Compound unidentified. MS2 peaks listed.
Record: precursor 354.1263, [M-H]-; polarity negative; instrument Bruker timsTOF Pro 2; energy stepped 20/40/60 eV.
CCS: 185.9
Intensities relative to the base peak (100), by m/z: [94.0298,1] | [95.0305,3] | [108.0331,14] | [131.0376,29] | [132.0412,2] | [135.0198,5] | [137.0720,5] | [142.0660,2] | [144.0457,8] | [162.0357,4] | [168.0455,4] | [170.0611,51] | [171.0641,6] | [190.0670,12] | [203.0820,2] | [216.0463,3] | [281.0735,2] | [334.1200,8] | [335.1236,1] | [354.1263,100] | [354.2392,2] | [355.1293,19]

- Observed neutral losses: FH (hydrogen fluoride) to 334.1200
- Assigned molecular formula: C19H18FN3O3
- Structure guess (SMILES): CCn1cc(NC(=O)CCc2ncc(-c3ccccc3F)o2)ccc1=O
